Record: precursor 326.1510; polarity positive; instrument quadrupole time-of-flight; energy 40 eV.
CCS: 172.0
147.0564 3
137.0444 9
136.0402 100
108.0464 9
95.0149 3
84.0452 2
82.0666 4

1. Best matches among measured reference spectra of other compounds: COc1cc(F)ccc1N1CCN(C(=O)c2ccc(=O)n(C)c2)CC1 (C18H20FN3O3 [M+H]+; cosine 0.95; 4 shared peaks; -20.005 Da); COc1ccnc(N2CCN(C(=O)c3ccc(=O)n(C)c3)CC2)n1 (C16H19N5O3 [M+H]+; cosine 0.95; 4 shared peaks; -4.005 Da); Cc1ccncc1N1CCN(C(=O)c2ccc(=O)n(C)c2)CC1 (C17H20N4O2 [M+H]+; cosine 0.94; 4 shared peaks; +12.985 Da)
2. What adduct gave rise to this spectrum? [M+H]+
3. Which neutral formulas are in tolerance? C10H21ClFN7O2 (+2.4 ppm), C18H19N3O3 (+3.3 ppm), C13H20ClN7O (+6.0 ppm), C15H21ClFN5 (-9.9 ppm); 37 CHNOPSFCl formulas within 10 ppm
4. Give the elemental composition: C18H19N3O3
5. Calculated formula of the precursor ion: C18H20N3O3+
6. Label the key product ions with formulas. 136.0402 C7H6NO2+; 108.0464 C6H6NO+; 82.0666 C5H8N+
7. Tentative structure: CC(=O)N1CCCN(C(=O)c2ccc(=O)n(C)c2)c2ccccc21
